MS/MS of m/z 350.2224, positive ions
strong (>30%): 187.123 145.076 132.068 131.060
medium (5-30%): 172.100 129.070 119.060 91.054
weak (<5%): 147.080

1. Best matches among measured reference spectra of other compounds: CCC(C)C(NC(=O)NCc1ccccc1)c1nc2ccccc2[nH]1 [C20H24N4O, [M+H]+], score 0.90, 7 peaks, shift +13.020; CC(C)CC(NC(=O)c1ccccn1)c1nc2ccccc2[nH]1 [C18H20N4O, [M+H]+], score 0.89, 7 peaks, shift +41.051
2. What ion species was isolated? [M+H]+
3. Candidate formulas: C14H28F5N3O (-0.4 ppm), C22H27N3O (-0.8 ppm), C17H27F4N3 (+2.9 ppm), C15H24FN9 (+3.6 ppm), C19H28FN3O2 (-4.1 ppm); 9 CHNOPSFCl formulas within 5 ppm
4. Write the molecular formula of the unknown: C22H27N3O
5. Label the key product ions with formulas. 187.123 C12H15N2+, 172.100 C11H12N2+, 145.076 C9H9N2+, 132.068 C8H8N2+, 131.060 C8H7N2+, 129.070 C10H9+, 119.060 C7H7N2+, 91.054 C7H7+
6. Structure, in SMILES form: CC(C)CC(NC(=O)CCCc1ccccc1)c1nc2ccccc2[nH]1
7. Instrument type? Orbitrap ID-X
8. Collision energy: NCE 60
